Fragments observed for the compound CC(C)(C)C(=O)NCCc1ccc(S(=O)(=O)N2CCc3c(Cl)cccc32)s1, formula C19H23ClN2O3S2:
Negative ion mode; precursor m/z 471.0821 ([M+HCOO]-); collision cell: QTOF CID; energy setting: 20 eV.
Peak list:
100.077 22 C5H10NO-
172.974 4 C6H5O2S2-
208.078 10
215.989 17 C8H7ClNO2S-
274.057 25 C11H16NO3S2-
311.992 76 C13H11ClNO2S2-
425.075 100 C19H22ClN2O3S2-
471.082 16
